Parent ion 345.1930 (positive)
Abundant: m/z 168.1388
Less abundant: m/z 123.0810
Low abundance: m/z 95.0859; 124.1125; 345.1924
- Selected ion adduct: [M+H]+
- Monoisotopic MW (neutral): 344.1848
- Identify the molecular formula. C18H24N4O3
- Which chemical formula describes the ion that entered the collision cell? C18H25N4O3+
- Substructures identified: amide; tertiary amine; benzene ring; piperidine; imidazole
- What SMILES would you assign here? O=C(CN1CCCC2(CCOCC2)C1)Nc1ccc2[nH]c(=O)[nH]c2c1
- MS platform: Bruker timsTOF Pro 2
- Energy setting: 40 eV
- CCS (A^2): 192.7
